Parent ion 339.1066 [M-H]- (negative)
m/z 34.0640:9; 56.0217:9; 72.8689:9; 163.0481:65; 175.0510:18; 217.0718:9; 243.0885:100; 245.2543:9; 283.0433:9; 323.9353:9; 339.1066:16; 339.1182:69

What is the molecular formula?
C15H15F3N4O2
Translate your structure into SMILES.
c1(C(N)=O)ccc(C)c(NC(=O)c2cnn(CCC(F)(F)F)c2)c1
MS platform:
Bruker timsTOF Pro 2
Energy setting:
20/40/60 eV combined
Collision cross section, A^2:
188.7
